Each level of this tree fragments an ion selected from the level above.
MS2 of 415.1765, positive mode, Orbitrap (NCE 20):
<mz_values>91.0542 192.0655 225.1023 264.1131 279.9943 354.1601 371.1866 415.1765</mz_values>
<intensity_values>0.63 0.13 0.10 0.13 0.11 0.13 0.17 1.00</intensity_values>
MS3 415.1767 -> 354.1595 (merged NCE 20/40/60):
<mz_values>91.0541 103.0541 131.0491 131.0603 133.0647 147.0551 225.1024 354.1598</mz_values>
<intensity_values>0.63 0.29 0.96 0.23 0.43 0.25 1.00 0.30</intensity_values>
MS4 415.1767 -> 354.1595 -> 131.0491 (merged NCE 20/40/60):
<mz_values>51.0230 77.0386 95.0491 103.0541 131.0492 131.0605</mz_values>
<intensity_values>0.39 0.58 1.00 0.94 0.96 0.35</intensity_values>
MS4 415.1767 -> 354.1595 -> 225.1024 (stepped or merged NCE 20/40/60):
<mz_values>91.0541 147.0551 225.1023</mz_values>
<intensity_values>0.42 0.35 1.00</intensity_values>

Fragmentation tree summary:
C24H23N4O3+ -(CH3NO2)-> C23H20N3O+ -(C14H13N3)-> C9H7O+
Q: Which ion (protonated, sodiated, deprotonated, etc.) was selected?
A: [M+H]+
Q: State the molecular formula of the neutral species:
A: C24H22N4O3
Q: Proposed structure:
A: CC(NC(=O)OCc1ccccc1)c1ccc(C(=O)Nc2ccnc3[nH]ccc23)cc1
